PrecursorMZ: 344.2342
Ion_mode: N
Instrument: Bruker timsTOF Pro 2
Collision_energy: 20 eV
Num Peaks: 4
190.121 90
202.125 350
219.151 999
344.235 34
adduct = [M-H]-
neutral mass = 345.2416
formula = C20H31N3O2
precursor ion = C20H30N3O2-
fragments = 219.151 C13H19N2O-; 202.125 C13H16NO-
groups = amide; urea; benzene ring
smiles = CCc1ccc(C(C)NC(=O)CCNC(=O)NC2CCCCC2)cc1
